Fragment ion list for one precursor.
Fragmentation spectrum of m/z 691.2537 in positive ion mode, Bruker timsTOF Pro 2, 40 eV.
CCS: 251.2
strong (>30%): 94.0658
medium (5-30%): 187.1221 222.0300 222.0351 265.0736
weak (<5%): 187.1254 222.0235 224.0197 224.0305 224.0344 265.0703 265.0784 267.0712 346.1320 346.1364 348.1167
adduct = [2M+H]+
precursor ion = C36H41Cl2N6O4+
formula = C18H20ClN3O2
name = 2-chloro-N-methyl-N-[(1-methyl-1H-pyrrol-2-yl)methyl]-5-(2-oxopyrrolidin-1-yl)benzamide
smiles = C1(=O)CCCN1c1ccc(Cl)c(C(=O)N(C)Cc2cccn2C)c1
